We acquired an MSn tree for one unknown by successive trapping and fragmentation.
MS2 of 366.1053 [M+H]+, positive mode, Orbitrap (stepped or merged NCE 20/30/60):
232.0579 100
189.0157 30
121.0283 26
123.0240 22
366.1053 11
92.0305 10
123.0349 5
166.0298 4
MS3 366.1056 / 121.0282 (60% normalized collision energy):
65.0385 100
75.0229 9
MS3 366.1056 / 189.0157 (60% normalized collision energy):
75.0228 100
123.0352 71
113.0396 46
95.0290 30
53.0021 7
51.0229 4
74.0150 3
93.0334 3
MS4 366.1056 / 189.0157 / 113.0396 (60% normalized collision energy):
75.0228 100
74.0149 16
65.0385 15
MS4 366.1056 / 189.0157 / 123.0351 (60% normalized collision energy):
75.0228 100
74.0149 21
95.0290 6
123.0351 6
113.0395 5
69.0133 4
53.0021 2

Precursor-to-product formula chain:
C17H15F3N3O3+, minus C10H10F3N3O gives C7H5O2+
C17H15F3N3O3+, minus C9H11N3O gives C8H4F3O2+
1. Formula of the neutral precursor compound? C17H14F3N3O3
2. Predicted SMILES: O=C(NCCn1cc(-c2ccco2)cn1)c1ccccc1OC(F)(F)F
